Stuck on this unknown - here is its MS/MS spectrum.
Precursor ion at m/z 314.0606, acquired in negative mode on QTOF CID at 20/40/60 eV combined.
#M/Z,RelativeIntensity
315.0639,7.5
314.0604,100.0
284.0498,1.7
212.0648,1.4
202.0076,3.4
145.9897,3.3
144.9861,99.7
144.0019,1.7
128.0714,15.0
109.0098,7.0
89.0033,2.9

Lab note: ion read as [M-H]-, so M = 314.0606 + 1.0073 = 315.0679 Da.
Mass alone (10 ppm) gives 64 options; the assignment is C14H15ClFNO4, error +1.6 ppm, RDBE 7.
Can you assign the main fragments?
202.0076 C8H6ClFNO2-, loss of C6H8O2
144.9861 C6H3ClFO-, loss of C8H11NO3
128.0714 C6H10NO2-, loss of C8H4ClFO2
109.0098 C6H2FO-, loss of C8H12ClNO3
Final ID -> CC1(C(=O)O)CCN(C(=O)COc2ccc(F)cc2Cl)C1 | C14H15ClFNO4
